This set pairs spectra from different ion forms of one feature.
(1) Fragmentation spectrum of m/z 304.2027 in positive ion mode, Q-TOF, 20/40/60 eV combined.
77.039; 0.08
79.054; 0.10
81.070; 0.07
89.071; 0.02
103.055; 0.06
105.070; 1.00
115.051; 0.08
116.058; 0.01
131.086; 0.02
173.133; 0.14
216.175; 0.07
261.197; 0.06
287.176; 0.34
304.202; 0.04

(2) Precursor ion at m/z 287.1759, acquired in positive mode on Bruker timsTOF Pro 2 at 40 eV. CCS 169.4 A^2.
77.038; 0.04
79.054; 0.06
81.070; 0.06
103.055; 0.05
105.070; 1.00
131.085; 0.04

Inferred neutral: 303.1954 from 304.2027 as [M+H]+; 303.1952 from 287.1759 as [M+H-NH3]+
Formula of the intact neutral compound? C17H25N3O2
Q: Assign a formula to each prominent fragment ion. from the [M+H]+ precursor, 287.176 C17H23N2O2+, 173.133 C13H17+, 105.070 C8H9+, 79.054 C6H7+, 77.039 C6H5+
SMILES: Cc1cccc(C2(CNC(C)C(=O)NC(N)=O)CCCC2)c1
